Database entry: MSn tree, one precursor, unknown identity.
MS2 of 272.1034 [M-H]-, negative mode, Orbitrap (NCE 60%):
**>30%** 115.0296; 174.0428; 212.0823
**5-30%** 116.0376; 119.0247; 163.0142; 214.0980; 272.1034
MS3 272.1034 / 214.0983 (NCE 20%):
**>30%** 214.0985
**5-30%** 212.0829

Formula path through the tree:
C14H14N3O3-, minus C2H2O2 gives C12H12N3O-
1. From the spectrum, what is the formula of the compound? C14H15N3O3
2. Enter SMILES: COC(=O)c1n[nH]c2ccc(C(=O)N3CCCC3)cc12
